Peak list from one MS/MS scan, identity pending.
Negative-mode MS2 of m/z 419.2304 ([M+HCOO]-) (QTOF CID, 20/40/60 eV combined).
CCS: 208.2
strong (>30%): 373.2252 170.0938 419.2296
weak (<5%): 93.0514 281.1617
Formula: C20H30N4O3
Smiles: CN1CC(NC(=O)NC(Cc2ccccc2)CN2CCOCC2)CCC1=O
